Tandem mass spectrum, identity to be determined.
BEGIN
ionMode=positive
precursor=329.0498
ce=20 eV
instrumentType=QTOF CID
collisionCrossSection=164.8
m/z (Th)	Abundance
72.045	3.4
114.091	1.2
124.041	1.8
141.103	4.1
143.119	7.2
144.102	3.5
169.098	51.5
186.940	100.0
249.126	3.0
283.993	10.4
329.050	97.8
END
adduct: [M+H]+
neutral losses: C2H7N (dimethylamine or ethylamine) to 283.993
formula: C13H17BrN2O3
groups: amide; pyrrolidine; furan; aryl bromide
smiles: C1C(C(=O)N(C)C)CCN1C(=O)c1cc(Br)oc1C
name: 1-(5-bromo-2-methylfuran-3-carbonyl)-N,N-dimethylpyrrolidine-3-carboxamide
